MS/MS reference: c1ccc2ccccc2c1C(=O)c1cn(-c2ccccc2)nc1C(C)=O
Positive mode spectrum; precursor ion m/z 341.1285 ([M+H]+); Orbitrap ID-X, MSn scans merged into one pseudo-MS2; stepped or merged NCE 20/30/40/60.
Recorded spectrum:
213.0659(100); 43.0178(44); 171.0553(13); 104.0494(5); 341.1286(4); 116.0494(3); 77.0385(2)
